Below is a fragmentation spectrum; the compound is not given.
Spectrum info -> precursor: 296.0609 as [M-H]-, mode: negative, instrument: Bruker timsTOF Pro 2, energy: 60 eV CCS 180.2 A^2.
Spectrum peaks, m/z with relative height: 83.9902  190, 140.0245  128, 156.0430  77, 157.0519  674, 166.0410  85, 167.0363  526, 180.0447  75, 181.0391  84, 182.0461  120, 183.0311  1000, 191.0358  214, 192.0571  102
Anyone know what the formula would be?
C14H11N5OS
Structure, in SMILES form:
N#Cc1ccc2c(c1)nc(NC(=O)c1cscn1)n2CC
Which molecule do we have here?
N-(5-cyano-1-ethyl-1H-1,3-benzodiazol-2-yl)-1,3-thiazole-4-carboxamide
